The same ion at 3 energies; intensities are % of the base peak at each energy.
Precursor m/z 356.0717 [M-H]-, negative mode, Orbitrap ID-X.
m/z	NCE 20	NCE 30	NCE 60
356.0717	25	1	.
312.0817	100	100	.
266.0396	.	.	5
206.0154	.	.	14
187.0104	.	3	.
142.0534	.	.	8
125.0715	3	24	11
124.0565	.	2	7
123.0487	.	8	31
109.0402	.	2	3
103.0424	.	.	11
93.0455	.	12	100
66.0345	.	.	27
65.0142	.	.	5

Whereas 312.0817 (C13H15FN3O3S-) is the most intense fragment under gentle conditions, 93.0455 (C5H5N2-) prevails under harsh ones.
{"fragments": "312.0817 C13H15FN3O3S-, 125.0715 C6H9N2O-, 103.0424 C7H5N-, 93.0455 C5H5N2-, 66.0345 C4H4N-", "formula": "C14H16FN3O5S", "name": "3-fluoro-2-[1-(2-methoxyethyl)-1H-pyrazole-4-sulfonamido]-6-methylbenzoic acid", "smiles": "COCCn1cc(S(=O)(=O)Nc2c(F)ccc(C)c2C(=O)O)cn1"}
